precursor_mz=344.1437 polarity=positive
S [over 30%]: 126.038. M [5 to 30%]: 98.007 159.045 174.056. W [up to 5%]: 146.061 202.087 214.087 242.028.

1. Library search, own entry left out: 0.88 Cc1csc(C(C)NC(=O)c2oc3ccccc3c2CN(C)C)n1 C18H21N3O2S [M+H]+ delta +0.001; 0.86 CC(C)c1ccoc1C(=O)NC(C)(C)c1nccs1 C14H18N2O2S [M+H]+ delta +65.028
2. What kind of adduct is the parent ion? [M+H]+
3. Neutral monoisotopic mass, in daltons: 343.1354
4. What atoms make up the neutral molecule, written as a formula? C18H21N3O2S
5. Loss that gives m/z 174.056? C8H14N2S
6. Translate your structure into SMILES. CCC(NC(=O)c1oc2ccccc2c1CN(C)C)c1nccs1
7. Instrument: Bruker timsTOF Pro 2
8. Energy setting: 40 eV
